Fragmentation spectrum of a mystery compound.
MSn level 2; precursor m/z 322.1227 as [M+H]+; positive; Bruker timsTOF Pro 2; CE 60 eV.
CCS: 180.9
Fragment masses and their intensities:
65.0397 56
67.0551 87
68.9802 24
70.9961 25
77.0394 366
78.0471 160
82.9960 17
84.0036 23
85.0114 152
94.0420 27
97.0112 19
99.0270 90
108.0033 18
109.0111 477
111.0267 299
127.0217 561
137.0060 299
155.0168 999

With [M+H]+ as the ion type, we get M = 322.1227 - 1.0073 = 321.1154.
Taking C15H19N3O3S from the 53 candidates at 10 ppm (+2.2 ppm error, RDBE 8).
So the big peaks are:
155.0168 C7H7O2S+, loss of C8H13N3O
137.0060 C7H5OS+, loss of C8H15N3O2
127.0217 C6H7OS+, loss of C9H13N3O2
111.0267 C6H7S+, loss of C9H13N3O3
109.0111 C6H5S+, loss of C9H15N3O3
78.0471 C6H6+, loss of C9H14N3O3S
77.0394 C6H5+, loss of C9H15N3O3S
The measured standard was 5-methyl-4-{[3-(3-methyl-1,2,4-oxadiazol-5-yl)piperidin-1-yl]methyl}thiophene-2-carboxylic acid (C15H19N3O3S), SMILES Cc1noc(C2CCCN(Cc3cc(C(=O)O)sc3C)C2)n1.
